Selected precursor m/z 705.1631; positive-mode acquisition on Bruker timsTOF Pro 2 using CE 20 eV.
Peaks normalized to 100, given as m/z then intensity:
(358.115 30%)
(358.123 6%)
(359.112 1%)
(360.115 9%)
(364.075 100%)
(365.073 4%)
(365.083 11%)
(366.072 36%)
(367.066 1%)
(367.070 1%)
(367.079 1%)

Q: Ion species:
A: [2M+Na]+
Q: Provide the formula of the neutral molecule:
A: C16H20ClNO3S
Q: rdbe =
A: 7
